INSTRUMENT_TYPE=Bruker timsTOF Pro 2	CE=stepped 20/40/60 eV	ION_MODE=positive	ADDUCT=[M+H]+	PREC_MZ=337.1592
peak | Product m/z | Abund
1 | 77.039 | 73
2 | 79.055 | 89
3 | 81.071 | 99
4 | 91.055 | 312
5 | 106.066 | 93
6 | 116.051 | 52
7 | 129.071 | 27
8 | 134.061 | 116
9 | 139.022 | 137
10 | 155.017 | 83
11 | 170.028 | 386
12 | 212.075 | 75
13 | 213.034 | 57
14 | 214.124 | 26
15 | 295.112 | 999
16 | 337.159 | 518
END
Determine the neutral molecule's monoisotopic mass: 336.1508. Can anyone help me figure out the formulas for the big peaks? 295.112 C14H19N2O3S+, 170.028 C7H8NO2S+, 91.055 C7H7+. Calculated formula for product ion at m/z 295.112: C14H19N2O3S+. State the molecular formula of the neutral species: C17H24N2O3S. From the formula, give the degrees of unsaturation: 7. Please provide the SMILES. CC(C)NS(=O)(=O)c1cccc(CNC(=O)C2CC=CCC2)c1.
